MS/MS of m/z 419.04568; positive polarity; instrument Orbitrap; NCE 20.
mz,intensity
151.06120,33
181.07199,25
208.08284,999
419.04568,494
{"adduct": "[M+H]+", "formula": "C16H15BrN6O3", "groups": "methoxy, benzene ring, imidazole, pyrimidine, aryl bromide", "smiles": "COc1ccc(Br)cc1-c1nnc2n(C)c3c(=O)n(C)c(=O)n(C)c3n12"}
